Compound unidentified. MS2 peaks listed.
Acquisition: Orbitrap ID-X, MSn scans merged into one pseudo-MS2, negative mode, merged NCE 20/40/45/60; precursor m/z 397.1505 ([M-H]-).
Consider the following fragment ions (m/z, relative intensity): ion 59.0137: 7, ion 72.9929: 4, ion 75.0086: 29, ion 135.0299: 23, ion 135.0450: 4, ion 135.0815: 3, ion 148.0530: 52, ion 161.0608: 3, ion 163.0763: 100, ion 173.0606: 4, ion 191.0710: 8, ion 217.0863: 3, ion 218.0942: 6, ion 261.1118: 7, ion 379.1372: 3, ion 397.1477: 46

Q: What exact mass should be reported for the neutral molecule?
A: 398.1577
Q: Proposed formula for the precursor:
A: C19H25O9-
Q: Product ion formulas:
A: 191.0710 C11H11O3-; 163.0763 C10H11O2-; 148.0530 C9H8O2-; 135.0299 C4H7O5-; 75.0086 C2H3O3-
Q: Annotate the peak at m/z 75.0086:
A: C2H3O3-
Q: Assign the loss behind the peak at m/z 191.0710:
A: C8H14O6
Q: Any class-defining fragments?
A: 59.0137 = acetate or sugar cross-ring ion
Q: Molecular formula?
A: C19H26O9
Q: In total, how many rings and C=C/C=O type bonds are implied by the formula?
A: 7
Q: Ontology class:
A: Sesquiterpenoids
Q: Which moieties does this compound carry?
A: ester, ketone, alcohol, epoxide
Q: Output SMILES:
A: C=C(COC(=O)C(O)C(O)CO)C12OC1C1(C)C(=CC2=O)C(O)C(O)CC1C
